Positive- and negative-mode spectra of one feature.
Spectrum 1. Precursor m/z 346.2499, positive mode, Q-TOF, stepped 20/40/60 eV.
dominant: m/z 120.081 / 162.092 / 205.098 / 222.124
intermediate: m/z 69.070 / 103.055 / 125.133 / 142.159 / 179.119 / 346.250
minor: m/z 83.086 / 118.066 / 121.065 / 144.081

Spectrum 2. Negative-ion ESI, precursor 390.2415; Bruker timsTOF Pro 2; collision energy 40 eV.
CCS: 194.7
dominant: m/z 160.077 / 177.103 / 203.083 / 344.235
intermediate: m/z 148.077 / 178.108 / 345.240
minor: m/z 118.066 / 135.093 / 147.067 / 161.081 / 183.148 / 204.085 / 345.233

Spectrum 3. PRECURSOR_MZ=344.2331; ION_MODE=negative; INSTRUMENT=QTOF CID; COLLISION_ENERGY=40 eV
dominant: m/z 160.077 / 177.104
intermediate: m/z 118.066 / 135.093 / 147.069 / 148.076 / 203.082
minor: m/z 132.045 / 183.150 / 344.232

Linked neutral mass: 345.2426 from 346.2499 as [M+H]+; 345.2433 from 390.2415 as [M+HCOO]-; 345.2404 from 344.2331 as [M-H]-
MolecularFormula: C20H31N3O2. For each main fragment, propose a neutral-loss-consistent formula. from the [M+H]+ precursor, 222.124 C11H16N3O2+, 205.098 C11H13N2O2+, 162.092 C10H12NO+, 142.159 C9H20N+, 120.081 C8H10N+. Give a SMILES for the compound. CC(=O)Nc1ccc(CCNC(=O)NC2CCC(C)(C)CC2C)cc1.
